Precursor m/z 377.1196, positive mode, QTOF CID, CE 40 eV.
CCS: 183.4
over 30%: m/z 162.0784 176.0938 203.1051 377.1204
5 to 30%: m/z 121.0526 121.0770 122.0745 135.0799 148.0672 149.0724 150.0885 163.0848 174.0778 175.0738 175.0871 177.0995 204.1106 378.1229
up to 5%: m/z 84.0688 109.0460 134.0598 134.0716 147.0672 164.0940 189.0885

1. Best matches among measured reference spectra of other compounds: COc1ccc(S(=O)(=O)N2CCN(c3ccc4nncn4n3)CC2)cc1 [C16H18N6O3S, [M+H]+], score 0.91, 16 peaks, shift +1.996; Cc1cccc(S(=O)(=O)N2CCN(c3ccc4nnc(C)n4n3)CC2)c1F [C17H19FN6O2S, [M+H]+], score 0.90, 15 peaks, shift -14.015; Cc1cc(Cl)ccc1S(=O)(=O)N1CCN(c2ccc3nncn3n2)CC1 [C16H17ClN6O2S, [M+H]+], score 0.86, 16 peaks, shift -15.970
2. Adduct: [M+H]+
3. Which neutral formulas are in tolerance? C16H17FN6O2S (+1.5 ppm), C10H19F3N6O4S (-4.6 ppm), C11H15F3N10S (-8.2 ppm); 135 CHNOPSFCl formulas within 10 ppm
4. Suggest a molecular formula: C16H17FN6O2S
5. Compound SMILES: Cc1cc(F)ccc1S(=O)(=O)N1CCN(c2ccc3nncn3n2)CC1
